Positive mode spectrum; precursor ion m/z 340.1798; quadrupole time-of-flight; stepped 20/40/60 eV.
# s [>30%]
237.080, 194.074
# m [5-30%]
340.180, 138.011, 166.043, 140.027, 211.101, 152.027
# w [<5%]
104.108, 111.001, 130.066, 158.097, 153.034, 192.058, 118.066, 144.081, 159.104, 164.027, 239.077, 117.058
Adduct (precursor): [M+H]+
Exact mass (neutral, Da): 339.1714
Formula, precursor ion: C17H27ClN3O2+
Top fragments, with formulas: 237.080 C12H14ClN2O+; 211.101 C11H16ClN2+; 194.074 C11H13ClN+; 166.043 C9H9ClN+; 152.027 C8H7ClN+; 140.027 C7H7ClN+; 138.011 C7H5ClN+; 104.108 C5H14NO+
What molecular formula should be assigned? C17H26ClN3O2
Molecular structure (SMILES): CC(CO)C(C)NC(=O)NC1CCCN(c2ccccc2Cl)C1
